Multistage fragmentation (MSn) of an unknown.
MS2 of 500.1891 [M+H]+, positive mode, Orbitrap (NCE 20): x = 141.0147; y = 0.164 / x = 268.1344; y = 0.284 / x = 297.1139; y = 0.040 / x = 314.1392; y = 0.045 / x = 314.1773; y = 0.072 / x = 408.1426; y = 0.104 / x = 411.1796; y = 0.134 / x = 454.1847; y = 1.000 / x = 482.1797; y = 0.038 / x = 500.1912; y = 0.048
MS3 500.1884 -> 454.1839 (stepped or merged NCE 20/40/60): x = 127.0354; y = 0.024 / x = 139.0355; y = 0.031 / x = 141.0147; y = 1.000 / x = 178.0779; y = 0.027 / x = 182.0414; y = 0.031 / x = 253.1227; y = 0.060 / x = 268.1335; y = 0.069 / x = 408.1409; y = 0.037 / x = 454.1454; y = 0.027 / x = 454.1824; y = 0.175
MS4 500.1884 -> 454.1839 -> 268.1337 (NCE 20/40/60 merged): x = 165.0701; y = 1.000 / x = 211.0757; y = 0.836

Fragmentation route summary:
C27H28F2NO6+ -(CH2O2)-> C26H26F2NO4+ -(C9H8F2O2)-> C17H18NO2+
formula	C27H27F2NO6
class	Amino acids, peptides, and analogues
smiles	CCOCc1cc(OC)c(-c2ccc(CC(NC(=O)c3c(F)cccc3F)C(=O)O)cc2)c(OC)c1
name	Firategrast
